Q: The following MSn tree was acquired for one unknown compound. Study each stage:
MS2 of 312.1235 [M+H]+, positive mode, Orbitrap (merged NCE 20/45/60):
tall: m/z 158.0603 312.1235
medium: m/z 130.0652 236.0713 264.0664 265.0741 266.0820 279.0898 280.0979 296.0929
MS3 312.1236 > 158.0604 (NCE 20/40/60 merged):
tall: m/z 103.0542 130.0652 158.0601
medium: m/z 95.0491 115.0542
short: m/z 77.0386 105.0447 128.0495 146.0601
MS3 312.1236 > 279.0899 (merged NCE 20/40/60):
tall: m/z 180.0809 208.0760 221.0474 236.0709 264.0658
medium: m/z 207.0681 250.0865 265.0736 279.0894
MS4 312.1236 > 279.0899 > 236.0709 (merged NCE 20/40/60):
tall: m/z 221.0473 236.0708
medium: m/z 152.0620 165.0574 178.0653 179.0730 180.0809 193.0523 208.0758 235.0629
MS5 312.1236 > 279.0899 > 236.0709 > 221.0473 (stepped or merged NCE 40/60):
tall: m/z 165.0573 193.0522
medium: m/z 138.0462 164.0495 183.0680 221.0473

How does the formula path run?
C18H18NO4+ -(C8H10O3)-> C10H8NO+
C18H18NO4+ -(CH5O)-> C17H13NO3+ -(C2H3O)-> C15H10NO2+ -(CH3)-> C14H7NO2+
- Which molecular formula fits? C18H17NO4
- Give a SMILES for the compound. COc1cc(OC)c(C=C2C(=O)Nc3ccccc32)c(OC)c1
